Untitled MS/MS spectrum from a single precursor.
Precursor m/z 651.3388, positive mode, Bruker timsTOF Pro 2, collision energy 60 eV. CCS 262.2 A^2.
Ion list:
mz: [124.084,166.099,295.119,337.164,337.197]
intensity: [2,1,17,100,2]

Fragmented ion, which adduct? [2M+Na]+. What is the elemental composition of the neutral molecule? C17H22N4O2. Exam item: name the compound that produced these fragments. 5-cyclopropyl-1-methyl-N-{[6-(propan-2-yloxy)pyridin-3-yl]methyl}-1H-pyrazole-3-carboxamide. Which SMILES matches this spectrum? CC(C)Oc1ccc(CNC(=O)c2cc(C3CC3)n(C)n2)cn1.
